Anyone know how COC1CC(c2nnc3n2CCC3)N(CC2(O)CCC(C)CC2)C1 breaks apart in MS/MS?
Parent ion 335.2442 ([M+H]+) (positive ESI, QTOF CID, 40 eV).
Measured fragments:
100.076 : 8 C5H10NO+; 109.102 : 6 C8H13+; 176.144 : 16 C12H18N+; 194.154 : 7 C12H20NO+; 208.170 : 10 C13H22NO+; 226.181 : 100 C13H24NO2+
Collision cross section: 184.1
